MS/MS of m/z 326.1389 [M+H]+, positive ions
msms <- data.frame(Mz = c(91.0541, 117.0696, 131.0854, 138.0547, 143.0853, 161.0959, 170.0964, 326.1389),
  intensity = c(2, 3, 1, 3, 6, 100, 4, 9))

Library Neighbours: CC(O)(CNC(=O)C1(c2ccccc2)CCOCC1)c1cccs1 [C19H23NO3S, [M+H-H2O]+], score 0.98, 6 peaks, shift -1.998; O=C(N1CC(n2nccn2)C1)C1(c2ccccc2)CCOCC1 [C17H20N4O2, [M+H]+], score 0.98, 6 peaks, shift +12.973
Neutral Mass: 325.1314
Formula: C19H19NO4
Fragments: 170.0964 C12H12N+; 161.0959 C11H13O+; 143.0853 C11H11+
Smiles: O=C(Nc1ccc2c(c1)OCO2)C1(c2ccccc2)CCOCC1
Instrument: Orbitrap ID-X
Collision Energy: NCE 20
